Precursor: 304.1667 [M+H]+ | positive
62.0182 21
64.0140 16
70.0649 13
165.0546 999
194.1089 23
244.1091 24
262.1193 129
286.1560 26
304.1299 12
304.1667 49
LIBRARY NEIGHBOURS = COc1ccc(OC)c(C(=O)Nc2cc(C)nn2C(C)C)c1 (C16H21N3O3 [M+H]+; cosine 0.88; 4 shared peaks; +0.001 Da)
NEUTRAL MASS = 303.1583
FORMULA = C16H21N3O3
RDBE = 8
SMILES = COc1cccc(N2C(=O)CC(N3CCN(C)CC3)C2=O)c1
INSTRUMENT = Orbitrap ID-X
COLLISION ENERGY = NCE 30%
